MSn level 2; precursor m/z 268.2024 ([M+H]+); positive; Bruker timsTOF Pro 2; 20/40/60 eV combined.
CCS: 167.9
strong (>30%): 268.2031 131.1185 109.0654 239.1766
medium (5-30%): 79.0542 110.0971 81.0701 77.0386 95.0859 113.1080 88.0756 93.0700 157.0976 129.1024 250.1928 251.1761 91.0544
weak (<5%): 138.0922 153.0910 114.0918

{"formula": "C14H25N3O2", "smiles": "O=C(C1NCC12CCCC2)N1CCN(CCO)CC1"}
